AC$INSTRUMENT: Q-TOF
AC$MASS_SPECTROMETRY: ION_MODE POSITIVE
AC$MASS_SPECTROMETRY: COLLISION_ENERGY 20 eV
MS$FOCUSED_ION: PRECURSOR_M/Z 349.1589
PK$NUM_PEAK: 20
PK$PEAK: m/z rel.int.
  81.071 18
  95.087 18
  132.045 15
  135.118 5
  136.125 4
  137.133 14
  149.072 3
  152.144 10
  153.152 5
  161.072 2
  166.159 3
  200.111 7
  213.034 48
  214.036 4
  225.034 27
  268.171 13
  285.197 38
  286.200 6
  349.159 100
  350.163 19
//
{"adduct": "[M+H]+", "neutral_mass": "348.1508", "precursor_ion": "C18H25N2O3S+", "fragments": "152.144 C10H18N+, 137.133 C10H17+, 132.045 C8H6NO+, 95.087 C7H11+, 81.071 C6H9+", "formula": "C18H24N2O3S", "rdbe": "8", "groups": "sulfonamide; benzene ring; pyrrolidine", "smiles": "O=S(=O)(Cc1noc2ccccc12)N1CCCC1C1CCCCC1"}
